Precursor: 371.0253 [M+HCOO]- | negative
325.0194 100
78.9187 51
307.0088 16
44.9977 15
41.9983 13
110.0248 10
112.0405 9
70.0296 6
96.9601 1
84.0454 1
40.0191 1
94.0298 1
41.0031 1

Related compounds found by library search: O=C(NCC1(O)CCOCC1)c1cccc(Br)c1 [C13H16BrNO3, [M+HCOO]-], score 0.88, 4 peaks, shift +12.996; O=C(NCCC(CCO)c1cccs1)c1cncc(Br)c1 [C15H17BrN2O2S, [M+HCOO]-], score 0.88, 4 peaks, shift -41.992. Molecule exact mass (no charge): 326.0266. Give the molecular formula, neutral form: C13H15BrN2O3. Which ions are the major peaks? 325.0194 C13H14BrN2O3-, 307.0088 C13H12BrN2O2-, 110.0248 C5H4NO2-, 78.9187 Br-, 41.9983 CNO-. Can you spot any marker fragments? 78.9187 = bromide; 41.9983 = cyanate. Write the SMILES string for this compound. C1(C(=O)NCc2cc(Br)cc(OC)c2)CC1C(N)=O. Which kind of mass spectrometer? Orbitrap ID-X, MSn scans merged into one pseudo-MS2. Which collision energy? NCE 15/20/40/60 merged.
